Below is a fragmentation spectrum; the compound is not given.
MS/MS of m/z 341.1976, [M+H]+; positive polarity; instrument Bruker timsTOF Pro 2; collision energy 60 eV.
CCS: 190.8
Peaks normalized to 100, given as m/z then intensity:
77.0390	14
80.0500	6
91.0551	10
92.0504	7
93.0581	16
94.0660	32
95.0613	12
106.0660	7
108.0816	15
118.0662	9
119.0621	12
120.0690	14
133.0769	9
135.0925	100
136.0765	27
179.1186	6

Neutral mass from [M+H]+: 341.1976 - 1.0073 = 340.1903 Da.
38 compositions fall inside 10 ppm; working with C19H24N4O2 (+1.2 ppm; RDBE 10).
Taking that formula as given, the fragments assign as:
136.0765 C8H10NO+, loss of C11H15N3O
135.0925 C8H11N2+, loss of C11H14N2O2
120.0690 C7H8N2+, loss of C12H17N2O2
119.0621 C7H7N2+, loss of C12H18N2O2
108.0816 C7H10N+, loss of C12H15N3O2
95.0613 C5H7N2+, loss of C14H18N2O2
94.0660 C6H8N+, loss of C13H17N3O2
93.0581 C6H7N+, loss of C13H18N3O2
77.0390 C6H5+, loss of C13H20N4O2; phenyl
Assigned: 2-[4-(1-methyl-4,5,6,7-tetrahydro-1H-indazole-6-carbonyl)piperazin-1-yl]phenol / C19H24N4O2 / O=C(C1CCc2cnn(C)c2C1)N1CCN(c2ccccc2O)CC1
Note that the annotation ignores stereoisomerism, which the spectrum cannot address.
